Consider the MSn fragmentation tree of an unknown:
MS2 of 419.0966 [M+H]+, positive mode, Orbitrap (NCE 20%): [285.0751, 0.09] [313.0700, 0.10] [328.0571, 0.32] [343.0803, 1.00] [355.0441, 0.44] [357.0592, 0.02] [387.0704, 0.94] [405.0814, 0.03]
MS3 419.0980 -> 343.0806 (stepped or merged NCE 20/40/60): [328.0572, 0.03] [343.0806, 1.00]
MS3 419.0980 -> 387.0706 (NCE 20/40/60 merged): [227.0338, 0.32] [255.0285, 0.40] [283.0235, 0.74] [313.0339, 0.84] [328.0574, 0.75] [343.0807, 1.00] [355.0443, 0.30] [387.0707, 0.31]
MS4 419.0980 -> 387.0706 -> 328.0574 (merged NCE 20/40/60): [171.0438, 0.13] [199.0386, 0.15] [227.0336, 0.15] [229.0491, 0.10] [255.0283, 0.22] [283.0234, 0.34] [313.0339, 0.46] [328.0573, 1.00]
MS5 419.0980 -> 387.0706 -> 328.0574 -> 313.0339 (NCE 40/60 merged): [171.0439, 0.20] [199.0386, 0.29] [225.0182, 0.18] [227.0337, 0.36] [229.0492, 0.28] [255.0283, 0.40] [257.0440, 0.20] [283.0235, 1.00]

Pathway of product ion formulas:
C20H19O10+ -(C2H4O3)-> C18H15O7+
C20H19O10+ -(CH4O)-> C19H15O9+ -(C2H3O2)-> C17H12O7+ -(CH3)-> C16H9O7+
Assigned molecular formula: C20H18O10. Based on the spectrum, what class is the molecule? Hydrolyzable tannins. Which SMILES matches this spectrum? COC(=O)c1cc(OC)c2c(c1-c1c(C(=O)OC)cc(OC)c3c1OCO3)OCO2. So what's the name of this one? Bifendate.
